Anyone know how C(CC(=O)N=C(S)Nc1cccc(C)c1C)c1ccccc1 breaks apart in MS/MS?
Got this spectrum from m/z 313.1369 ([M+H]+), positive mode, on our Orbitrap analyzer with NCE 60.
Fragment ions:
# +++ [> 30 %]
164.0525 [C9H10NS+] 122.0960 [C8H12N+] 105.0695 [C8H9+]
# ++ [5–30 %]
181.0792 [C9H13N2S+] 130.0647 [C9H8N+] 107.0725 [C7H9N+] 91.0538 [C7H7+]
# + [≤ 5 %]
137.0416 131.0725 [C9H9N+] 103.0538 [C8H7+] 79.0538 [C6H7+] 59.9899 [CH2NS+]
